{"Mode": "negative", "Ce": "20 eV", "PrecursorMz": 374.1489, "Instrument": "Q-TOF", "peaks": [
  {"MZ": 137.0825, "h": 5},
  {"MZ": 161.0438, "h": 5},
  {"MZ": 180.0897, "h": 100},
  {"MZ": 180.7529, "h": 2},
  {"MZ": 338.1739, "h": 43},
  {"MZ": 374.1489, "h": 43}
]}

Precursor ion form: [M+Cl]-
Formulas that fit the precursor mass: C13H26FN3O6 (-3.1 ppm), C17H21N7O (-3.7 ppm), C16H26ClN5O (-9.1 ppm); 33 CHNOPSFCl formulas within 10 ppm
Give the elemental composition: C17H21N7O
Label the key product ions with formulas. 338.1739 C17H20N7O-, 180.0897 C7H10N5O-, 137.0825 C6H9N4-
What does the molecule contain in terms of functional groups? amide, tertiary amine, benzene ring, imidazole
What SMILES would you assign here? Cc1nnc2n1CC(C(N)=O)N(CCc1nc3ccccc3n1C)C2
